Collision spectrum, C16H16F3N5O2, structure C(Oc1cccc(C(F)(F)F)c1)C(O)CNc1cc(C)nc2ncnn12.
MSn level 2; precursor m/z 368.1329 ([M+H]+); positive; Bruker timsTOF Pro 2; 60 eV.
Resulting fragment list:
**S (over 30%)** 109.0517, 109.0644, 134.0602, 190.1100
**M (5 to 30%)** 150.0782, 161.0832, 162.0798
CCS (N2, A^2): 176.4
